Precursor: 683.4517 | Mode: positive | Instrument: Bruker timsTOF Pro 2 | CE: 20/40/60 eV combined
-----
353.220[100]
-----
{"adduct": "[2M+Na]+", "neutral_mass": "330.2307", "formula": "C20H30N2O2", "precursor_ion": "C40H60N4NaO4+", "rdbe": "7"}
